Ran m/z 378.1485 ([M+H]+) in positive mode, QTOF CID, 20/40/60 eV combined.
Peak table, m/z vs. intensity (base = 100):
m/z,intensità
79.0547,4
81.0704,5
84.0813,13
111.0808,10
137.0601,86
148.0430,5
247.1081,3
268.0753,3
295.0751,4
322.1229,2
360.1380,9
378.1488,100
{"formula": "C18H23N3O4S", "smiles": "CCc1oc(C(=O)Nc2ccc(S(=O)(=O)N3CCCCC3)cn2)cc1C"}
